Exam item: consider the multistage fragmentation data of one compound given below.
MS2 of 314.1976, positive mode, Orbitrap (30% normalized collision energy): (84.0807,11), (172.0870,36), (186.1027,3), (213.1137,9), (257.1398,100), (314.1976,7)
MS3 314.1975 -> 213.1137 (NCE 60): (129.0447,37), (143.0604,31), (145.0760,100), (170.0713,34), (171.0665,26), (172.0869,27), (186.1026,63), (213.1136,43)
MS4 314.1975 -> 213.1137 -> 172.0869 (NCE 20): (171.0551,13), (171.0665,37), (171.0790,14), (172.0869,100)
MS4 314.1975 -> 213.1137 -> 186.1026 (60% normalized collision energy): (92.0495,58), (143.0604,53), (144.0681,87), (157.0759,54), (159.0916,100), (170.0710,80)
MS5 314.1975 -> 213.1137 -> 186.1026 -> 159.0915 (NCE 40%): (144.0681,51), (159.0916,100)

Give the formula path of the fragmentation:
C17H24N5O+ -(C5H11NO)-> C12H13N4+ -(C2H3N)-> C10H10N3+
C17H24N5O+ -(C5H11NO)-> C12H13N4+ -(CHN)-> C11H12N3+ -(CHN)-> C10H11N2+
1. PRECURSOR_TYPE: [M+H]+
2. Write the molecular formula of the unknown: C17H23N5O
3. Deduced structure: CN1CCN(c2nc3ccccc3nc2N2CCOCC2)CC1
4. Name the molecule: 2-(4-methylpiperazin-1-yl)-3-(morpholin-4-yl)quinoxaline
